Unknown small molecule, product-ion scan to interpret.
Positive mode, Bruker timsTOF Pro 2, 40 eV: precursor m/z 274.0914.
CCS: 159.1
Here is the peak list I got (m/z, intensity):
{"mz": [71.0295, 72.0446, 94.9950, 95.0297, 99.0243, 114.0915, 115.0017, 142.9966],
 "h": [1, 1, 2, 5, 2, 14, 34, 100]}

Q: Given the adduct [M+H]+, what is the neutral mass? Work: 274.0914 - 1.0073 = 273.0841 Da.
formula_candidates=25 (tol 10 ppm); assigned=C12H16FNO3S; error=+2.3 ppm; rdbe=5
Subformula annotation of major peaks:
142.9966 C6H4FOS+, loss of C6H13NO2
115.0017 C5H4FS+, loss of C7H13NO3
114.0915 C6H12NO+, loss of C6H5FO2S
95.0297 C6H4F+, loss of C6H13NO3S
Cleaved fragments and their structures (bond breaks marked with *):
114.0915 *CCC(=O)NCCC
95.0297 *c1ccc(F)cc1
The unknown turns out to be 3-(4-fluorobenzenesulfonyl)-N-propylpropanamide; its formula is C12H16FNO3S and its SMILES is C(=O)(CCS(=O)(=O)c1ccc(F)cc1)NCCC.
